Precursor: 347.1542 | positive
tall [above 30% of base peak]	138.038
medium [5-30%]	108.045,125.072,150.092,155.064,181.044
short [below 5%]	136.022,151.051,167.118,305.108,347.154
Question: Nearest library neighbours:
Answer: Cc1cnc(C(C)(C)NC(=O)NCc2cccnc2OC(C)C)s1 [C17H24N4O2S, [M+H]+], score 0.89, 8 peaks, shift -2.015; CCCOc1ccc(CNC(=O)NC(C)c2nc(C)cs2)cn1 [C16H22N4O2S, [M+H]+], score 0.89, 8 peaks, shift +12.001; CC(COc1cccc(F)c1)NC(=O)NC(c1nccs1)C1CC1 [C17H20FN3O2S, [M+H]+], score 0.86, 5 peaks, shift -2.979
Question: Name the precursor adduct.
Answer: [M+H]+
Question: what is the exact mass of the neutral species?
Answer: 346.1463
Question: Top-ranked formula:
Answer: C17H22N4O2S
Question: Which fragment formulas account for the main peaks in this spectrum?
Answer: 155.064 C7H11N2S+; 138.038 C7H8NS+; 125.072 C6H9N2O+
Question: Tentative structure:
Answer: CC(C)Oc1ncccc1CNC(=O)NC(c1nccs1)C1CC1
Question: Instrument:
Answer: Bruker timsTOF Pro 2
Question: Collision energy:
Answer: 20 eV
Question: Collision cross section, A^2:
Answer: 181.3
